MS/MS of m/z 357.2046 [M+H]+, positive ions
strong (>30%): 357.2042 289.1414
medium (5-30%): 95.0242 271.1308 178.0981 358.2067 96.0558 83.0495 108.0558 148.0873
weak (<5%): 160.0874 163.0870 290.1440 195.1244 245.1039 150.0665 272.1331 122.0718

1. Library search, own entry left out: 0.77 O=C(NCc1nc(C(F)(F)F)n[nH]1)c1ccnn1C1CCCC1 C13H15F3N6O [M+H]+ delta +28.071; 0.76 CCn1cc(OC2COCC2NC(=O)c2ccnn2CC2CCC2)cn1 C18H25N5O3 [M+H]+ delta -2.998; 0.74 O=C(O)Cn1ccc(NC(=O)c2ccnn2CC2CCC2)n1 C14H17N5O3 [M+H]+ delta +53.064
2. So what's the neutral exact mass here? 356.1961
3. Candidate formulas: C20H30F2OS (-3.4 ppm), C18H24N6O2 (+3.5 ppm), C23H26F2O (+6.0 ppm), C15H25F5N4 (-7.3 ppm), C12H29ClN6O4 (+9.7 ppm); 48 CHNOPSFCl formulas within 10 ppm
4. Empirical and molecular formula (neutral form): C18H24N6O2
5. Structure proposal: O=C(NC1CCOCC1Nc1ccncn1)c1ccnn1C1CCCC1
6. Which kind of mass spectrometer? Bruker timsTOF Pro 2
7. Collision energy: 20/40/60 eV combined
